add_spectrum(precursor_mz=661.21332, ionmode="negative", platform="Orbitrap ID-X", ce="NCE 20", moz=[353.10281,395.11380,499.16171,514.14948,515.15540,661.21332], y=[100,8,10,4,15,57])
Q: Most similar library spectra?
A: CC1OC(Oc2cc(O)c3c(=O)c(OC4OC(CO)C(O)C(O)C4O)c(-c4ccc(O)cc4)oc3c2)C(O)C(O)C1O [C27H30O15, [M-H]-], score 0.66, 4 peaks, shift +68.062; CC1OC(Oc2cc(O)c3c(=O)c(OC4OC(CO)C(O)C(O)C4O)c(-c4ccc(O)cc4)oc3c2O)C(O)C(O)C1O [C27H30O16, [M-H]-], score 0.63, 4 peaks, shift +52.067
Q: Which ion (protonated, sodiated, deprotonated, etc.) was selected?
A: [M-H]-
Q: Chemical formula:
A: C32H38O15
Q: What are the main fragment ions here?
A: 515.15540 C26H27O11-, 514.14948 C26H26O11-, 499.16171 C26H27O10-, 395.11380 C22H19O7-, 353.10281 C20H17O6-
Q: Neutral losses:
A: C6H10O4 (an anhydro-deoxyhexose) to 515.15540; C6H10O5 (an anhydrohexose) to 499.16171
Q: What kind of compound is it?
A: Flavonoids
Q: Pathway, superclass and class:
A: Shikimates and Phenylpropanoids > Flavonoids > Flavonols
Q: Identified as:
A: Epimedoside A
Q: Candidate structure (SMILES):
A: CC(C)=CCc1c(OC2OC(CO)C(O)C(O)C2O)cc(O)c2c(=O)c(OC3OC(C)C(O)C(O)C3O)c(-c3ccc(O)cc3)oc12
Q: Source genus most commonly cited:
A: Epimedium
